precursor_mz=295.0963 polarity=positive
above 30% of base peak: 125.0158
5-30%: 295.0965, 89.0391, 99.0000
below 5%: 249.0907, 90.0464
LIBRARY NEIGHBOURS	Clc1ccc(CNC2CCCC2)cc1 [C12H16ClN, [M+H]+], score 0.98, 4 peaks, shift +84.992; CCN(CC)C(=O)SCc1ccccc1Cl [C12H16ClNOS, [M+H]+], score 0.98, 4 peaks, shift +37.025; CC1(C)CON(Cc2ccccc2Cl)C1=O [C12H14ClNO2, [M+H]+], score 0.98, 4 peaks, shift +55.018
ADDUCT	[M+H]+
NEUTRAL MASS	294.0884
CANDIDATE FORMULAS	C8H12F2N6O4 (+0.7 ppm), C13H15ClN4O2 (+2.3 ppm), C19H10N4 (-5.2 ppm), C11H19O7P (+7.4 ppm); 47 CHNOPSFCl formulas within 10 ppm
FORMULA	C13H15ClN4O2
PRECURSOR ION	C13H16ClN4O2+
FRAGMENTS	249.0907 C12H14ClN4+, 125.0158 C7H6Cl+, 89.0391 C7H5+
NAME	2-{[(4-chlorophenyl)methyl][(1-methyl-1H-1,2,3-triazol-4-yl)methyl]amino}acetic acid
SMILES	Cn1cc(CN(CC(=O)O)Cc2ccc(Cl)cc2)nn1
INSTRUMENT	Bruker timsTOF Pro 2
COLLISION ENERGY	stepped 20/40/60 eV
CCS	158.3
